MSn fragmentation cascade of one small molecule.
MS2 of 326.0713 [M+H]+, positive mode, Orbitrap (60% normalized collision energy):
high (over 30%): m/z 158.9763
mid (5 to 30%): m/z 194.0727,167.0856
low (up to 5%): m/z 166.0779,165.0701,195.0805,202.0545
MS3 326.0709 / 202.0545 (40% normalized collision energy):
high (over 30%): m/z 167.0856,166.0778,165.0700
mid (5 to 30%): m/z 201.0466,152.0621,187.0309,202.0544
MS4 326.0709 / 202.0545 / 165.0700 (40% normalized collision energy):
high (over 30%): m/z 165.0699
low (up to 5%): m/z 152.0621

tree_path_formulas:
C16H18Cl2NO2+, minus C3H7ClNO2 gives C13H11Cl+, minus ClH2 gives C13H9+
Give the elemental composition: C16H17Cl2NO2. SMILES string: c1cc(CNCCO)cc(OCc2ccc(Cl)cc2Cl)c1.
